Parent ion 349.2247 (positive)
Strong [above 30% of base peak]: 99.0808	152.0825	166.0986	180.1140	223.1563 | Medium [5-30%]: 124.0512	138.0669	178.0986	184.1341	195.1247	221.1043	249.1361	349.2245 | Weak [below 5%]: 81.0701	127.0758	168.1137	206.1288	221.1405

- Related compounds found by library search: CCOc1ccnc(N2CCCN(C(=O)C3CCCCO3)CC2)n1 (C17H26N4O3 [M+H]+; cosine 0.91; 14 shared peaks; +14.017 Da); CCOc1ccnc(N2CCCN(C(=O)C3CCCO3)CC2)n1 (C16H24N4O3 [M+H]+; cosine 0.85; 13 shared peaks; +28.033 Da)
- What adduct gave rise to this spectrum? [M+H]+
- State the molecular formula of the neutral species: C18H28N4O3
- Fragment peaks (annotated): 223.1563 C11H19N4O+; 166.0986 C8H12N3O+; 152.0825 C7H10N3O+
- Hydrogen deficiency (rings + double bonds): 7
- Annotation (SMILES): CCOc1ccnc(N2CCCN(C(=O)C3CCCOC3C)CC2)n1
- Instrument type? Bruker timsTOF Pro 2
- Which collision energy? 40 eV
- Collision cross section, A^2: 178.9
